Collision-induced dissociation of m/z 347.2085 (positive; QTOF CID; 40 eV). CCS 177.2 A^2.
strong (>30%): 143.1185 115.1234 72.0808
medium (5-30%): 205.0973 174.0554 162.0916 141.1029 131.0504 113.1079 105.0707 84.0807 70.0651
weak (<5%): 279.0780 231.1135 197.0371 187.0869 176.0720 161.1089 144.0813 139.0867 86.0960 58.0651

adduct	[M+H]+
neutral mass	346.2005
fragments	143.1185 C7H15N2O+, 115.1234 C6H15N2+, 72.0808 C4H10N+
formula	C18H26N4O3
rdbe	8
smiles	CCN1CCCN(C(=O)NCCc2cccc(C(=O)NC)c2)CC1=O
